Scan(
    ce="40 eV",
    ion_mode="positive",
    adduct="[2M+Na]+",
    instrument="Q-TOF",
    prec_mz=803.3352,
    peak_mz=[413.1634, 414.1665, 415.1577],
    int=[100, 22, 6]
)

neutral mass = 390.1726
formula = C19H26N4O3S
groups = amide, aniline nitrogen, sulfonamide, benzene ring, pyrazole
smiles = C(C)(CC)NC(=O)Cn1nc(C)c(S(=O)(=O)N2CCc3ccccc32)c1C
